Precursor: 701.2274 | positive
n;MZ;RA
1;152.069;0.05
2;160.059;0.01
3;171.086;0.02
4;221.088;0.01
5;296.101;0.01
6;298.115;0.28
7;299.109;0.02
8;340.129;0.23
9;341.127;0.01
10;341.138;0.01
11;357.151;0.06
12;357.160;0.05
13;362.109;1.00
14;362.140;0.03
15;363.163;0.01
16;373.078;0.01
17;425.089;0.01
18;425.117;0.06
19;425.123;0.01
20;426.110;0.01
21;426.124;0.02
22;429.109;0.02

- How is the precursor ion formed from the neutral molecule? [2M+Na]+
- Which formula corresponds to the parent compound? C16H16F3N3O2
- Elucidated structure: CC(=O)N1CC(NC(=O)c2cccc(C#N)c2)CCC1C(F)(F)F
- MS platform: Bruker timsTOF Pro 2
- Which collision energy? stepped 20/40/60 eV
- Collision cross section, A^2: 245.2
